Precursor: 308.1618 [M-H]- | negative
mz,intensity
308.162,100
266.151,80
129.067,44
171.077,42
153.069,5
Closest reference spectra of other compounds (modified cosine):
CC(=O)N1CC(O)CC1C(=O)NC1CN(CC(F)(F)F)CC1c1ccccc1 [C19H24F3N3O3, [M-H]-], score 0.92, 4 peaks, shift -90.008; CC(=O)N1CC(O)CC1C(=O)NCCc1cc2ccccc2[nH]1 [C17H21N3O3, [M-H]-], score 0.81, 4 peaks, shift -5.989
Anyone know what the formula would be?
C15H23N3O4
For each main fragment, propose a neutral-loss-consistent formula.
266.151 C13H20N3O3-; 171.077 C7H11N2O3-; 153.069 C7H9N2O2-; 129.067 C5H9N2O2-
What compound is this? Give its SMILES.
CCc1noc(CC)c1CNC(=O)C1CC(O)CN1C(C)=O
Instrument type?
Bruker timsTOF Pro 2
CE:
20 eV
CCS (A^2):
182.6
